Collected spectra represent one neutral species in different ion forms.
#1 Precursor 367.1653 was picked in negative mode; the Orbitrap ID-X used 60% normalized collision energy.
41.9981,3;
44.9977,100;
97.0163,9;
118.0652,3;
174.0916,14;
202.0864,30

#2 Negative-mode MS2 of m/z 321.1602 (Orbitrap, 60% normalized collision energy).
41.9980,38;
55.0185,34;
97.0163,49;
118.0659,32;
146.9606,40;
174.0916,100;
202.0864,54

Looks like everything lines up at 322.1671 from 367.1653 as [M+HCOO]-, 322.1675 from 321.1602 as [M-H]- neutral.
1. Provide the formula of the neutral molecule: C20H22N2O2
2. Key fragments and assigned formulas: from the [M+HCOO]- precursor, 202.0864 C12H12NO2-; 174.0916 C11H12NO-; 97.0163 C4H3NO2-
3. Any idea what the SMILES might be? Cc1ccc(N2CC(C(=O)NC(C)c3ccccc3)CC2=O)cc1
4. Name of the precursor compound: 1-(4-methylphenyl)-5-oxo-N-(1-phenylethyl)pyrrolidine-3-carboxamide
